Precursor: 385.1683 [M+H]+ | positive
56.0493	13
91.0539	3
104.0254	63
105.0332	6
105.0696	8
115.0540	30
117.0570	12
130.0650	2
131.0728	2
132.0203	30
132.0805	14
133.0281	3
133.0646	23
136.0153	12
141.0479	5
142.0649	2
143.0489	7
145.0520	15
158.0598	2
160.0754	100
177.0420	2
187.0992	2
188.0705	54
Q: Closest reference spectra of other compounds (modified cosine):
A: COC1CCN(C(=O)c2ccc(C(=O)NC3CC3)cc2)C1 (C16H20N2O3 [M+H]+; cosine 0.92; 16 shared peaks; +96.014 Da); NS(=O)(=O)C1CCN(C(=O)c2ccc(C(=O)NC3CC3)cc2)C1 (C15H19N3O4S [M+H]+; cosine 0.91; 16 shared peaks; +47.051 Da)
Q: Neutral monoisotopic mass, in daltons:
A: 384.1620
Q: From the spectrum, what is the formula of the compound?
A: C20H24N4O2S
Q: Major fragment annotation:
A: 188.0705 C11H10NO2+; 160.0754 C10H10NO+; 145.0520 C9H7NO+
Q: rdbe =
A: 11
Q: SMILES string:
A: Cc1csc(N2CCN(C(=O)c3ccc(C(=O)NC4CC4)cc3)CC2C)n1
Q: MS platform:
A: Orbitrap ID-X
Q: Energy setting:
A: NCE 60
